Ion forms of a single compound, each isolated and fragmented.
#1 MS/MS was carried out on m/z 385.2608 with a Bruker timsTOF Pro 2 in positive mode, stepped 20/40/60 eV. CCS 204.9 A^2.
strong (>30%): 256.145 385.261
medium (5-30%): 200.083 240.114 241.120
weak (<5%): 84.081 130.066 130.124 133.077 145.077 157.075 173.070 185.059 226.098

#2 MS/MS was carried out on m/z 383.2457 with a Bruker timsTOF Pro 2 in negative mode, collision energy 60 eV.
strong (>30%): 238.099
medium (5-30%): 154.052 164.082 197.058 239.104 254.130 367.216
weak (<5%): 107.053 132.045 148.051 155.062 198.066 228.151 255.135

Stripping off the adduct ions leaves 384.2535 from 385.2608 as [M+H]+, 384.2530 from 383.2457 as [M-H]-.
{"formula": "C22H32N4O2", "fragments": "from the [M-H]- precursor, 367.216 C21H27N4O2-; 254.130 C15H16N3O-; 238.099 C14H12N3O-; 164.082 C8H10N3O-; 154.052 C10H6N2-", "smiles": "CCOC1CCN(C(=O)Nc2cc(C(C)(C)C)nn2-c2ccccc2C)CC1"}
